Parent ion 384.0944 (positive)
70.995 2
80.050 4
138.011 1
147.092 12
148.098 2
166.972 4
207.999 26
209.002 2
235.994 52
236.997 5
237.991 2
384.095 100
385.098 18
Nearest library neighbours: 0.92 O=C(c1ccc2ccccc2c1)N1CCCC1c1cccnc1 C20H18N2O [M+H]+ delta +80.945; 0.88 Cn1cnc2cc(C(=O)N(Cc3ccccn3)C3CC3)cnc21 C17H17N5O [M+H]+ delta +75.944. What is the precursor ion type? [M+H]+. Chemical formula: C20H18ClN3OS. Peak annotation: 235.994 C11H7ClNOS+; 207.999 C10H7ClNS+; 147.092 C9H11N2+; 80.050 C5H6N+. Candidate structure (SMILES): Cc1nc(-c2cccc(Cl)c2)sc1C(=O)N1CCCC1c1ccncc1. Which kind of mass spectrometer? Bruker timsTOF Pro 2. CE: 20/40/60 eV combined. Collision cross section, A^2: 203.0.
